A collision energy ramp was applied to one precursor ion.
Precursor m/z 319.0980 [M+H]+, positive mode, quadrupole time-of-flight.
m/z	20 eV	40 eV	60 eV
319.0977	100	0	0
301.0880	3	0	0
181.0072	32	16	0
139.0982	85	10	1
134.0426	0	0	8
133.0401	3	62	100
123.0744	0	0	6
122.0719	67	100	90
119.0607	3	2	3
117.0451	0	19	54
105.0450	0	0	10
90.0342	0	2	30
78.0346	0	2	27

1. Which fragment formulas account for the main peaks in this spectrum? 181.0072 C7H5N2O2S+, 139.0982 C6H11N4+, 122.0719 C6H8N3+, 117.0451 C7H5N2+
2. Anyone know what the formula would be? C13H14N6O2S
3. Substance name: N-{5H,6H,7H,8H-[1,2,4]triazolo[1,5-a]pyridin-8-yl}-1H-pyrrolo[2,3-b]pyridine-3-sulfonamide
4. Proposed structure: O=S(=O)(NC1CCCn2ncnc21)c1c[nH]c2ncccc12
